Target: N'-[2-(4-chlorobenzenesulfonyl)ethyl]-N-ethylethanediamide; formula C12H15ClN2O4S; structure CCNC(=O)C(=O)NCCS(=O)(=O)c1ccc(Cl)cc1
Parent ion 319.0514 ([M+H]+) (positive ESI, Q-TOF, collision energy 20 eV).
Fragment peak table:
	Masse 143.082 Int. 7
	Masse 174.962 Int. 7
	Masse 202.993 Int. 9
	Masse 220.020 Int. 100
	Masse 230.004 Int. 6
	Masse 245.998 Int. 4
	Masse 319.052 Int. 11
Collision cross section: 170.1
